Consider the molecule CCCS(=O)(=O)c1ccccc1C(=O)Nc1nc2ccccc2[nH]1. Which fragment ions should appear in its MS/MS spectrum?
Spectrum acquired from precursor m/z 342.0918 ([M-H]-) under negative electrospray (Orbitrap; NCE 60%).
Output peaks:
-----
132.056   1.00 "C7H6N3-"
158.035   0.20 "C8H4N3O-"
63.962   0.13 "O2S-"
130.042   0.04 "C7H4N3-"
145.065   0.04
209.027   0.04 "C10H9O3S-"
234.067   0.02 "C14H8N3O-"
-----
